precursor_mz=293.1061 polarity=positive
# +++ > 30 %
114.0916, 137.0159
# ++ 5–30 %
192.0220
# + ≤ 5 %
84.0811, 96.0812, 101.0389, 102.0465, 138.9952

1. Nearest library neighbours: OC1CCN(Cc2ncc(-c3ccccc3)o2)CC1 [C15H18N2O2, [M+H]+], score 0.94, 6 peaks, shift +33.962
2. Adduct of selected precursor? [M+H]+
3. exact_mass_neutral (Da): 292.0979
4. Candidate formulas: C15H17ClN2O2 (+3.3 ppm), C11H21N2O3PS (-7.6 ppm), C18H13FN2O (-8.1 ppm); 41 CHNOPSFCl formulas within 10 ppm
5. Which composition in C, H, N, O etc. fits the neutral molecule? C15H17ClN2O2
6. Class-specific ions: 84.0811 = tetrahydropyridinium (piperidine type)
7. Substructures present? alcohol; tertiary amine; benzene ring; piperidine; aryl chloride
8. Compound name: 1-{[5-(4-chlorophenyl)-1,3-oxazol-2-yl]methyl}piperidin-3-ol
9. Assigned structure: OC1CCCN(Cc2ncc(-c3ccc(Cl)cc3)o2)C1
10. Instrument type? Bruker timsTOF Pro 2
11. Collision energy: 40 eV
12. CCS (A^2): 174.0
